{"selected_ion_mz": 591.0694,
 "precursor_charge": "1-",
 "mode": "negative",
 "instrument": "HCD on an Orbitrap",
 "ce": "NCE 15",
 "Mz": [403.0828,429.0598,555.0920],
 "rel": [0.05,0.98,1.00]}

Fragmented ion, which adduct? [M+Cl]-. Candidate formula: C30H20O11. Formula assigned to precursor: C30H20ClO11-. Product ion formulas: 555.0920 C30H19O11-; 403.0828 C23H15O7-. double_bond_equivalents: 21. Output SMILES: c12c(O)cc(O)c(C3C(=O)c4c(O)cc(O)cc4OC3c3ccc(O)c(O)c3)c1oc(-c1ccc(O)cc1)cc2=O. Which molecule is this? 3'-Hydroxy-Volkensiflavon. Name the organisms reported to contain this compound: Garcinia nervosa.
